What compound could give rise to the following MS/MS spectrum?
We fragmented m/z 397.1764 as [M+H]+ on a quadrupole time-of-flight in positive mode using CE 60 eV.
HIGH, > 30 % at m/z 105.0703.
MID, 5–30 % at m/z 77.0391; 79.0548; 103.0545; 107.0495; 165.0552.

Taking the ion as [M+H]+, the neutral mass is 397.1764 - 1.0073 = 396.1691 Da.
Formula: C22H24N2O5, +1.5 ppm, RDBE 12 (one of 117 candidates at 10 ppm).
Explaining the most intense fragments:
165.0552 C9H9O3+, loss of C13H16N2O2
107.0495 C7H7O+, loss of C15H18N2O4
105.0703 C8H9+, loss of C14H16N2O5
103.0545 C8H7+, loss of C14H18N2O5
79.0548 C6H7+, loss of C16H18N2O5
77.0391 C6H5+, loss of C16H20N2O5; phenyl
Substructures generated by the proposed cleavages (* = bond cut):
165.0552 *Cc1cccc(OCC(=O)O)c1
105.0703 *Cc1ccc(C)cc1
103.0545 *Cc1ccc(C)cc1
The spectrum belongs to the C22H24N2O5 compound c1ccc(CNC(=O)C2CCC(=O)N2Cc2ccc(C)cc2)cc1OCC(=O)O.
